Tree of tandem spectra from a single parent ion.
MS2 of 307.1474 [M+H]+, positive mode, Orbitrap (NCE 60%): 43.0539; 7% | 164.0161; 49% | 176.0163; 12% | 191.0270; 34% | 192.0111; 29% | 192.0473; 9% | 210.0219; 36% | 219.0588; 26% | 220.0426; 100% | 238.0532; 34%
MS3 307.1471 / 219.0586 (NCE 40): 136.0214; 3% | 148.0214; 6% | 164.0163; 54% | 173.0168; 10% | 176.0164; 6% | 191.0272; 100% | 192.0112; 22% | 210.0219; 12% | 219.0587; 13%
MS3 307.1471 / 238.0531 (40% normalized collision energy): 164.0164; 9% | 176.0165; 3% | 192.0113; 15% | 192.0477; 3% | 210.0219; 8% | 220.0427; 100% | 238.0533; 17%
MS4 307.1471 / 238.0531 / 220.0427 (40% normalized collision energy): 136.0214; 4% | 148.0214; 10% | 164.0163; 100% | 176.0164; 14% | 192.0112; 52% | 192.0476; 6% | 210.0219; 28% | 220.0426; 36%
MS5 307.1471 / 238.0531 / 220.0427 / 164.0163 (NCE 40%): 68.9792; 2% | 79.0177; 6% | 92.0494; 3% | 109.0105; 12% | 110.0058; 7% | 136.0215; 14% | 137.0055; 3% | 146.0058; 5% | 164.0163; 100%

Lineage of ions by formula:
C16H23N2O2S+, minus C5H12O gives C11H11N2OS+
Which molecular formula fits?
C16H22N2O2S
Translate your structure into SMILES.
CC(C)CCNC(=O)c1c(C)sc2ccn(CC)c(=O)c12
